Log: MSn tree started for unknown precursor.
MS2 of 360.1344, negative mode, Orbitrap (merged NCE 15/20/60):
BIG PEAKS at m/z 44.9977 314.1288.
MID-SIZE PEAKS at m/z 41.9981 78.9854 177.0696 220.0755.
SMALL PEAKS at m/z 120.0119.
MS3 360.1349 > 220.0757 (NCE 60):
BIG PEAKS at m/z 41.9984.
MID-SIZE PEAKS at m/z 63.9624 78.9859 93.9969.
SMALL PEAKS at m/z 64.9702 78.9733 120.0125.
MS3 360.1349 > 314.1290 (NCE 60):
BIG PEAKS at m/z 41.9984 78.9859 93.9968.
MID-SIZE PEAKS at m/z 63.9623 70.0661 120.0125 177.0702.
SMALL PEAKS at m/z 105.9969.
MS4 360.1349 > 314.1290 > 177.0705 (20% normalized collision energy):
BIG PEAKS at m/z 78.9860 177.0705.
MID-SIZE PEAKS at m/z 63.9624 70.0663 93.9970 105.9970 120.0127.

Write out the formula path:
C13H22N5O5S- -(C6H8N2O2)-> C7H14N3O3S-
C13H22N5O5S- -(CH2O2)-> C12H20N5O3S- -(C6H7N3O)-> C6H13N2O2S-
1. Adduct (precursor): [M+HCOO]-
2. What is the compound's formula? C12H21N5O3S
3. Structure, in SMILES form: S(C)(=O)(=O)N1CCCN(C(=O)NCc2cn[nH]c2C)CC1
